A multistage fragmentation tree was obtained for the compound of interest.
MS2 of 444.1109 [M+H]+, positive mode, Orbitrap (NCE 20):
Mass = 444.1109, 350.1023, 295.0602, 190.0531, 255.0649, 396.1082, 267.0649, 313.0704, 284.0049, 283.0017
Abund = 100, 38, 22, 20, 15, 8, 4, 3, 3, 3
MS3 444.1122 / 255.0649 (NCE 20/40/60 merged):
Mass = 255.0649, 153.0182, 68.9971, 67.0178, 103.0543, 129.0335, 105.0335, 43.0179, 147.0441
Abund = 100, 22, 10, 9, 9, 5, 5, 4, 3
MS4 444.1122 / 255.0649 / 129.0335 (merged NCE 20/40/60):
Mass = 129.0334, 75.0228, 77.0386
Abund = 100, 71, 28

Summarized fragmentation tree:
C22H22NO7S+, minus C7H11NO3S gives C15H11O4+
1. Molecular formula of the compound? C22H21NO7S
2. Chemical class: Phenylpropanoids and polyketides > Flavonoids
3. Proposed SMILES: CSCCC(NC(=O)COc1cc(O)c2c(=O)cc(-c3ccccc3)oc2c1)C(=O)O
